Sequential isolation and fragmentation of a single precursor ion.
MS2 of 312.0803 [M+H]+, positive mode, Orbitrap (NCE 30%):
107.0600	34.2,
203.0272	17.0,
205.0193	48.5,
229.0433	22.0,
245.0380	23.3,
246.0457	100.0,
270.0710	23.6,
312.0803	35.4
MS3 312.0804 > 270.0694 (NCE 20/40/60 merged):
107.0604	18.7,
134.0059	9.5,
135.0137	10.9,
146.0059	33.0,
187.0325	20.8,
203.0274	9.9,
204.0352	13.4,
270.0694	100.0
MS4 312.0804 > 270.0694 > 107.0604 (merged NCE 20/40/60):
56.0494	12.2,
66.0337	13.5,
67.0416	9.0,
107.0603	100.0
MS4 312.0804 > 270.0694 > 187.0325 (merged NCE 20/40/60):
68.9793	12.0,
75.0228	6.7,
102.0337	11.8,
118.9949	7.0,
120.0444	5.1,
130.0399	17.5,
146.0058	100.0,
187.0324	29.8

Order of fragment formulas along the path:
C16H14N3O2S+ -(C2H2O)-> C14H12N3OS+ -(C4H5NO)-> C10H7N2S+
Empirical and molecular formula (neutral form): C16H13N3O2S. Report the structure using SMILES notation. c1sc2nc(C)n(-n3cccc3)c(=O)c2c1-c1ccc(C)o1.
